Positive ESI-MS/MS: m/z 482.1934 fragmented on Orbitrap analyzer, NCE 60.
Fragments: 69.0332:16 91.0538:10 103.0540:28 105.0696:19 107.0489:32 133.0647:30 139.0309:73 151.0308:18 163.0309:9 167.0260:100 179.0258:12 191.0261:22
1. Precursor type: [M+NH4]+
2. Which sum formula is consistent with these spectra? C24H29ClO7
3. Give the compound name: Bexagliflozin
4. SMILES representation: OCC1OC(c2ccc(Cl)c(Cc3ccc(OCCOC4CC4)cc3)c2)C(O)C(O)C1O
